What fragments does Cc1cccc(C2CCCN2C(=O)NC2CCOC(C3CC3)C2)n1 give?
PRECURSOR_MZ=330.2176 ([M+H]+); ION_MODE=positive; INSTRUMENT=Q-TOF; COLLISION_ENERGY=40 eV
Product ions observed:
mz <- c(70.065, 79.054, 94.065, 120.081, 131.073, 132.081, 133.089, 134.097, 144.081, 146.097, 163.123, 189.103)
intensity <- c(5.3, 4.8, 50.6, 2.8, 9.2, 6.0, 6.6, 29.7, 5.6, 36.2, 100.0, 71.6)
label <- c("C4H8N+", "C6H7+", "C6H8N+", "C8H10N+", "C9H9N+", "C9H10N+", "C9H11N+", "C9H12N+", "C10H10N+", "C10H12N+", "C10H15N2+", "C11H13N2O+")
CCS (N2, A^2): 185.8
